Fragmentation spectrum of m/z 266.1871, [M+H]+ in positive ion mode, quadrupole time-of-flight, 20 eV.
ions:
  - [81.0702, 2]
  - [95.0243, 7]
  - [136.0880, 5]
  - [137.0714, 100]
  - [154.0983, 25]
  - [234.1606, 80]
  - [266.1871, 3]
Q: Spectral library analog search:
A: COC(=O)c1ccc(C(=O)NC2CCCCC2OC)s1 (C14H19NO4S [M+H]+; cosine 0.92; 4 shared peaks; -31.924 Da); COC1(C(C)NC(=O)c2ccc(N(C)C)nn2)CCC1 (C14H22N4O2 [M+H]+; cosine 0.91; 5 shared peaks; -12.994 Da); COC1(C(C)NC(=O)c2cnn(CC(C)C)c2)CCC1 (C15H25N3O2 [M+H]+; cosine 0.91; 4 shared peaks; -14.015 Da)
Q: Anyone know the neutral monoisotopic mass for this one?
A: 265.1790
Q: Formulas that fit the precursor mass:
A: C7H23N9S (+0.4 ppm), C11H24FN3O3 (-1.3 ppm), C14H23N3O2 (+3.0 ppm); 8 CHNOPSFCl formulas within 10 ppm
Q: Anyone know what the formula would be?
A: C14H23N3O2
Q: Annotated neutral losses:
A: CH4O (methanol) to 234.1606
Q: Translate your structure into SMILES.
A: COC1(C(C)NC(=O)c2ccn(C(C)C)n2)CCC1
Q: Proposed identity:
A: N-[1-(1-methoxycyclobutyl)ethyl]-1-(propan-2-yl)-1H-pyrazole-3-carboxamide
